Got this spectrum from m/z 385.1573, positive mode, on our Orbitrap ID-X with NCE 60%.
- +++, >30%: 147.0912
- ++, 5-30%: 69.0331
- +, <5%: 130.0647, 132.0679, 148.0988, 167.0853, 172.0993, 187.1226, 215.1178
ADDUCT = [M+H]+
FORMULA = C21H24N2O3S
SMILES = C1CC1C(=O)N1CCCc2cc(NS(=O)(=O)c3ccc(C)c(C)c3)ccc21
